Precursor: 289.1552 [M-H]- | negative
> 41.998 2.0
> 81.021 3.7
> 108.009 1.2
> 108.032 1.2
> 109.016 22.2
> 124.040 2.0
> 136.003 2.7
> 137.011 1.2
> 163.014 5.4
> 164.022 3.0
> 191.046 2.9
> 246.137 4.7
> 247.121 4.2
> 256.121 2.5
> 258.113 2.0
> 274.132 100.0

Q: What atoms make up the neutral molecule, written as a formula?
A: C16H22N2O3
Q: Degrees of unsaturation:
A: 7
Q: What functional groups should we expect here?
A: amide, methoxy, pyridine
Q: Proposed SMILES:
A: COc1c[nH]c(C(=O)NC2CC2C2CCCCC2)cc1=O
Q: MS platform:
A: Orbitrap ID-X
Q: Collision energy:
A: 45% (normalized)
